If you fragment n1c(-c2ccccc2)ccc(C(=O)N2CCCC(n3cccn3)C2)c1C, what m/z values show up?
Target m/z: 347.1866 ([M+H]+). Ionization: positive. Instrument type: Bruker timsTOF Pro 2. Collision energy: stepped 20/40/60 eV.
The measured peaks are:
large [30-100%] at m/z 141.0706 / 168.0815 [C12H10N+] / 196.0765 [C13H10NO+] / 347.1877 [C21H23N4O+].
medium [5-30%] at m/z 115.0548 / 151.0547 [C12H7+] / 153.0581 [C11H7N+] / 167.0735 [C12H9N+].
